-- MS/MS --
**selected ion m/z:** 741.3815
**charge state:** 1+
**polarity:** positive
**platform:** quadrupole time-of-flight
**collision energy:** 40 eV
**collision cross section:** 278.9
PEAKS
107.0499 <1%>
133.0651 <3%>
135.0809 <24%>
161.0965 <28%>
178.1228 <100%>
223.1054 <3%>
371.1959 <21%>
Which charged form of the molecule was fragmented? [2M+H]+. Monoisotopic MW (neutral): 370.1868. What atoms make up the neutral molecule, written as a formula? C19H25F3N2O2. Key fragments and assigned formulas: 178.1228 C11H16NO+; 161.0965 C11H13O+; 135.0809 C9H11O+; 133.0651 C9H9O+. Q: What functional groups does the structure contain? urea; benzene ring; trifluoromethyl. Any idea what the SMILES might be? CCOc1ccc(C2CC2NC(=O)NC2CCC(C(F)(F)F)CC2)cc1.
